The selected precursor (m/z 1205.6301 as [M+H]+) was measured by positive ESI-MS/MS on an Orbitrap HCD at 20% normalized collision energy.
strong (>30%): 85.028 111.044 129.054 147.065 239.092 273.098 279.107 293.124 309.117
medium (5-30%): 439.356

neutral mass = 1204.6241
precursor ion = C59H97O25+
fragments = 293.124 C12H21O8+; 279.107 C11H19O8+; 147.065 C6H11O4+; 129.054 C6H9O3+; 85.028 C4H5O2+
formula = C59H96O25
rdbe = 12
class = Prenol lipids
np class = Terpenoids; Triterpenoids
groups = ester; alcohol; glycoside; steroid-type tetracycle
smiles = C=C(C)C1CCC2(C(=O)OC3OC(COC4OC(CO)C(OC5OC(C)C(O)C(O)C5O)C(O)C4O)C(O)C(O)C3O)CCC3(C)C(CCC4C5(C)CCC(OC6OCC(O)C(O)C6OC6OC(C)C(O)C(O)C6O)C(C)(C)C5CCC43C)C12
name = Cussosaponin C
reported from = Pulsatilla chinensis, Neocussonia longipedicellata, Pulsatilla cernua
